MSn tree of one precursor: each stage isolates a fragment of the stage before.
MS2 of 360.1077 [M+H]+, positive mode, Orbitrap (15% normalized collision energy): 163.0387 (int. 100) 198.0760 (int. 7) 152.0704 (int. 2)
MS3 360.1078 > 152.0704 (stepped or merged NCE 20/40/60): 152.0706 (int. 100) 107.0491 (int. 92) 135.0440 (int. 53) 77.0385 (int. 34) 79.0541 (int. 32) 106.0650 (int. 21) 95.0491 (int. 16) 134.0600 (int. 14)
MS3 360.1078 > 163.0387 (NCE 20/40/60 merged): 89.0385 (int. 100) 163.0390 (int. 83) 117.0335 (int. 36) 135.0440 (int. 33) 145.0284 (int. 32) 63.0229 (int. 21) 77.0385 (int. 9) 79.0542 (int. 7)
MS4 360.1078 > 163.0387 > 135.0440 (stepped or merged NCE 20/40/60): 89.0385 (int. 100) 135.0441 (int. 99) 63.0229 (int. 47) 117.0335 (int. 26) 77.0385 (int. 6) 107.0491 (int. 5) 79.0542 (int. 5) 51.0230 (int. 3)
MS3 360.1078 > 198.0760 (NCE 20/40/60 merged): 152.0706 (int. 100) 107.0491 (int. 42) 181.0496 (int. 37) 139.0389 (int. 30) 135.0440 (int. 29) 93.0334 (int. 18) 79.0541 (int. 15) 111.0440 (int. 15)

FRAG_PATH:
C18H18NO7+ -(C10H8O5)-> C8H10NO2+
C18H18NO7+ -(C9H11NO4)-> C9H7O3+ -(CO)-> C8H7O2+
C18H18NO7+ -(C9H6O3)-> C9H12NO4+
Q: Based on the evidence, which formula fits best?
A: C18H17NO7
Q: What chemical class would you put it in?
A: Organic acids and derivatives > Carboxylic acids and derivatives > Amino acids, peptides, and analogues
Q: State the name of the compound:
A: trans-Clovamide
Q: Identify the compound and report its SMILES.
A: c1(CC(NC(=O)C=Cc2ccc(O)c(O)c2)C(=O)O)ccc(O)c(O)c1
